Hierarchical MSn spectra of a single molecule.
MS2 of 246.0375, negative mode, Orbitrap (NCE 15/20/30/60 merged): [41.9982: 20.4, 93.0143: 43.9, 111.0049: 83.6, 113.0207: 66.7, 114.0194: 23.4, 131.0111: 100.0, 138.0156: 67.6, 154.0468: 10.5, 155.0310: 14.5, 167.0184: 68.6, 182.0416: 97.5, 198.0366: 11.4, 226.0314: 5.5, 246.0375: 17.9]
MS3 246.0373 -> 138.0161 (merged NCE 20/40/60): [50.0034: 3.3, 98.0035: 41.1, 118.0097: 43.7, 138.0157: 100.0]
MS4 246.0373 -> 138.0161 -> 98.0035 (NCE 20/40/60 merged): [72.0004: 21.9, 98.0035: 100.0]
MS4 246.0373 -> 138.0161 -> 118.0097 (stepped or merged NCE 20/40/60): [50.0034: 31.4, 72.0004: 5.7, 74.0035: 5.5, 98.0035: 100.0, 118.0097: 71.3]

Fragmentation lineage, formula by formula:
C10H7F3NO3- -(C3H5FO3)-> C7H2F2N- -(F2H2)-> C7N-
C10H7F3NO3- -(C3H5FO3)-> C7H2F2N- -(FH)-> C7HFN-
1. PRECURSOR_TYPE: [M-H]-
2. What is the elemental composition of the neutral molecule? C10H8F3NO3
3. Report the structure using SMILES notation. c1(F)ccc(C(=O)NC(C)C(=O)O)c(F)c1F
